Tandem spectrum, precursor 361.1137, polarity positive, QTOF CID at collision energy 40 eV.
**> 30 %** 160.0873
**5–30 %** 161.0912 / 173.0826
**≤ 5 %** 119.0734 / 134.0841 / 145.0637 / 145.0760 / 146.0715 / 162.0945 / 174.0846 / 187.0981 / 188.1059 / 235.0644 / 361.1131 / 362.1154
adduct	[M+H]+
formula	C17H17FN4O2S
smiles	CC(NS(=O)(=O)Cc1ccc(F)cc1)c1ccc(-n2cncn2)cc1
